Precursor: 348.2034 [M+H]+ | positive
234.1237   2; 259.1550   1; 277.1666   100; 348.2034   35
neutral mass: 347.1957
formula: C17H25N5O3
fragments: 277.1666 C14H21N4O2+
smiles: CCNC(=O)N1CCN(C(=O)c2cc(N3CCOCC3)ccn2)CC1
instrument: Orbitrap ID-X
collision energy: NCE 20%
